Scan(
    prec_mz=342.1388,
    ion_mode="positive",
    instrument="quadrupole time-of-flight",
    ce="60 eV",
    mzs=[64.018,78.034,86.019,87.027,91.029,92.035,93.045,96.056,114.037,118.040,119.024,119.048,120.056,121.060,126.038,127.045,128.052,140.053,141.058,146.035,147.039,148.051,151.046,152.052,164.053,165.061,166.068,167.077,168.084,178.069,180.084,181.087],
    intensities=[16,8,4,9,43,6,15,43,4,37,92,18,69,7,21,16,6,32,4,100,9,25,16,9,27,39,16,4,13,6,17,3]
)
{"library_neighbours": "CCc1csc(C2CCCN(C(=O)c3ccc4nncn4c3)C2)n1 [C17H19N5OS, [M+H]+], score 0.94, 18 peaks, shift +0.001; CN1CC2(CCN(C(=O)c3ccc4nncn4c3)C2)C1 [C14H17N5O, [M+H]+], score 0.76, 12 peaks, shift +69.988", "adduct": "[M+H]+", "candidate_formulas": "C17H19N5OS (+1.4 ppm), C15H24N3O2PS (-3.4 ppm), C13H21F2NO7 (+8.5 ppm); 55 CHNOPSFCl formulas within 10 ppm", "formula": "C17H19N5OS", "fragments": "165.061 C9H11NS+, 146.035 C7H4N3O+, 140.053 C7H10NS+, 120.056 C6H6N3+, 118.040 C6H4N3+", "smiles": "Cc1nc(C2CCCN(C(=O)c3ccc4nncn4c3)C2)sc1C"}
